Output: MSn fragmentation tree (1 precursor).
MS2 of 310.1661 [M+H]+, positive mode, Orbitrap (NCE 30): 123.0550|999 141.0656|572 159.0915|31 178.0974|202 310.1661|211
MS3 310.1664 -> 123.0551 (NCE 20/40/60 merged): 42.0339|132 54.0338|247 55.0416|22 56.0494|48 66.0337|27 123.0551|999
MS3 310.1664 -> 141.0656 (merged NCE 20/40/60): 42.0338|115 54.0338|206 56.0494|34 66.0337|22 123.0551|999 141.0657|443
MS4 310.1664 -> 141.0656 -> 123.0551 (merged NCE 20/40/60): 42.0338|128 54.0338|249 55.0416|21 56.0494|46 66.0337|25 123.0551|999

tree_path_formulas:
C17H20N5O+ -(C11H13N3)-> C6H7N2O+
- State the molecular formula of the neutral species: C17H19N5O
- Annotated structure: Cc1cc(C(=O)N2CC(n3c(C)nc4ccccc43)C2)nn1C
